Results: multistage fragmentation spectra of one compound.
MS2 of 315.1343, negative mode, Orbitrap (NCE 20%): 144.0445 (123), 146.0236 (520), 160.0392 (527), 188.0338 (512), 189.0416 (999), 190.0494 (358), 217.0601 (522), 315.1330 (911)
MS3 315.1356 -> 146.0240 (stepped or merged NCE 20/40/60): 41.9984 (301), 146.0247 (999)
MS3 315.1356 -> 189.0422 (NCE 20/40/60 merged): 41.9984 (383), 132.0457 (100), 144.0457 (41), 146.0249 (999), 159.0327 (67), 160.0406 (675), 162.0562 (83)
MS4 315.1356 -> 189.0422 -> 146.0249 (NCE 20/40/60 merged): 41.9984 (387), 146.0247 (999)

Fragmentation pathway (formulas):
C17H19N2O4- -(C9H15NO2)-> C8H4NO2-
C17H19N2O4- -(C7H12NO)-> C10H7NO3- -(C2H3O)-> C8H4NO2-
Q: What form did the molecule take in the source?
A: [M-H]-
Q: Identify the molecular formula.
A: C17H20N2O4
Q: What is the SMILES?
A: O=c1[nH]n(CC2COC3(CCCCC3)O2)c(=O)c2ccccc12
